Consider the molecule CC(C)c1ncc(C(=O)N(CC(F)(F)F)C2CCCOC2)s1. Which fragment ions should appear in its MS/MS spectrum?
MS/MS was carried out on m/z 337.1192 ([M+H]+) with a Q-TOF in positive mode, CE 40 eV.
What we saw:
86.006  28 (C3H4NS+)
112.022  20 (C5H6NS+)
113.030  147 (C5H7NS+)
125.015  33
126.038  147 (C6H8NS+)
127.013  149
128.053  323 (C6H10NS+)
154.033  147
224.012  147
233.056  42 (C9H11F2N2OS+)
235.051  21 (C9H10F3N2S+)
237.031  33 (C8H8F3N2OS+)
238.039  167 (C8H9F3N2OS+)
253.062  999 (C9H12F3N2OS+)
255.059  62
337.119  84 (C14H20F3N2O2S+)
CCS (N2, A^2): 174.0
